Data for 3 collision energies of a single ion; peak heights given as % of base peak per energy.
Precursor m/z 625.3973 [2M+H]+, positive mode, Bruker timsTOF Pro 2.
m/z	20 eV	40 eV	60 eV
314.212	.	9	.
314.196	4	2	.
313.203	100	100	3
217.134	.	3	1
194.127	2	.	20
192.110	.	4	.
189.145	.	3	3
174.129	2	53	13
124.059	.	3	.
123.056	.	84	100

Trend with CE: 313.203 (C18H25N4O+) dominant early, 123.056 (C6H7N2O+) dominant late.
- Base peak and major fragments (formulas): 313.203 C18H25N4O+, 194.127 C10H16N3O+, 174.129 C12H16N+, 123.056 C6H7N2O+
- Based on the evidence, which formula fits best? C18H24N4O
- Molecular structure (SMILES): C1(CC)CN(C)c2ccccc2CN1C(=O)c1cn(C)nc1C
